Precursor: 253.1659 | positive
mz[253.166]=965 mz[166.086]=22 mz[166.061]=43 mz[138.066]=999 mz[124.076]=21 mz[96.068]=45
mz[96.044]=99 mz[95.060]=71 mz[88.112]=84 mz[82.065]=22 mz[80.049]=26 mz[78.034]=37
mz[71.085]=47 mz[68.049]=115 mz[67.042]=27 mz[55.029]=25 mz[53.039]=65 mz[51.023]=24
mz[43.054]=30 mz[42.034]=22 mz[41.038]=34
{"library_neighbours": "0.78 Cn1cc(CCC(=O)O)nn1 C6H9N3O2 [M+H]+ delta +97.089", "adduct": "[M+H]+", "formula": "C12H20N4O2", "fragments": "166.061 C7H8N3O2+, 138.066 C6H8N3O+, 96.044 C5H6NO+, 88.112 C5H14N+, 78.034 C5H4N+, 71.085 C5H11+, 68.049 C4H6N+, 53.039 C4H5+", "smiles": "C(=O)(NCCC(C)C)C1CCn2c(n[nH]c2=O)C1", "instrument": "Orbitrap ID-X, MSn scans merged into one pseudo-MS2", "collision_energy": "NCE 20/40/45/60 merged"}
